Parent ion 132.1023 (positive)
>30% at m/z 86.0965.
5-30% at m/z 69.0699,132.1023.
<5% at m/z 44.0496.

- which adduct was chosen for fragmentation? [M+H]+
- Molecular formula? C6H13NO2
- Losses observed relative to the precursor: CH2O2 (formic acid (or H2O + CO)) to 86.0965
- Metabolite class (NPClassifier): Amino acids and Peptides > Small peptides
- What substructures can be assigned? carboxylic acid, primary amine
- Molecular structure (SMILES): CCC(C)C(N)C(=O)O
- Exam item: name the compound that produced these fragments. D-Isoleucine
- Which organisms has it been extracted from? Caenorhabditis elegans, Homo sapiens and others
- Instrument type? Orbitrap ID-X
- Which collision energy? NCE 15
